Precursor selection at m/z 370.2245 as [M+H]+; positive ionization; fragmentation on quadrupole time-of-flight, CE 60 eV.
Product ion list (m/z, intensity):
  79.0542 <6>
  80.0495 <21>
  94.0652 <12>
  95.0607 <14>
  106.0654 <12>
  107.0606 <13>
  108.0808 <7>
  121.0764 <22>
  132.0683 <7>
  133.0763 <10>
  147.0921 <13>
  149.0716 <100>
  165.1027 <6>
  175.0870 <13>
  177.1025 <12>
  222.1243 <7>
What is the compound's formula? C20H27N5O2
Major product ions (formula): 149.0716 C8H9N2O+, 121.0764 C7H9N2+, 95.0607 C5H7N2+
Structural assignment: CC1Cc2c(nn(C)c2C(=O)N2CCc3c(ncn3C3CCC3)C2)C(C)O1
